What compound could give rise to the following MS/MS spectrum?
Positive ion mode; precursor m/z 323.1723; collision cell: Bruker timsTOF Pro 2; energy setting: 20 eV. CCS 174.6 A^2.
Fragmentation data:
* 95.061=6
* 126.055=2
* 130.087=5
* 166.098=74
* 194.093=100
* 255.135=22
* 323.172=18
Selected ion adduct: [M+H]+
Identify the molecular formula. C15H22N4O4
Deduced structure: CC(C(=O)N(C)CC(=O)N1CCC(C(=O)O)CC1)n1cccn1
